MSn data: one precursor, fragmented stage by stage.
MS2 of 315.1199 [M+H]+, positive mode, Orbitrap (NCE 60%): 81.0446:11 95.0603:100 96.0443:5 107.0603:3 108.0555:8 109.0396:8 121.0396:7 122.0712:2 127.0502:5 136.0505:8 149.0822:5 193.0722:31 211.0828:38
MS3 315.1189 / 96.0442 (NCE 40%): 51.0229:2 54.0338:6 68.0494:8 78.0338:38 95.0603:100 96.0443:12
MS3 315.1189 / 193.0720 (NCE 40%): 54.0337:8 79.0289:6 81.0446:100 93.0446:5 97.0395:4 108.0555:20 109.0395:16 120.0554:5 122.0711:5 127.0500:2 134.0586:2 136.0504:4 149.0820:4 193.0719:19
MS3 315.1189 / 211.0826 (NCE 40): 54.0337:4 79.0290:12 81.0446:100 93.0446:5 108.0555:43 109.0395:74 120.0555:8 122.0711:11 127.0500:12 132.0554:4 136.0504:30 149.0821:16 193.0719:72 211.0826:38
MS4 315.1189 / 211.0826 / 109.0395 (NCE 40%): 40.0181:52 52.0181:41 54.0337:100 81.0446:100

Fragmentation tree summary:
C14H15N6O3+, minus C6H6N2O gives C8H9N4O2+
1. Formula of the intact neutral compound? C14H14N6O3
2. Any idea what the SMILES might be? c1cc(NC(=O)Cn2cnc3c2c(=O)n(C)c(=O)n3C)ccn1
3. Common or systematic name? 2-(1,3-dimethyl-2,6-dioxo-1,2,3,6-tetrahydro-7H-purin-7-yl)-N-(4-pyridinyl)acetamide
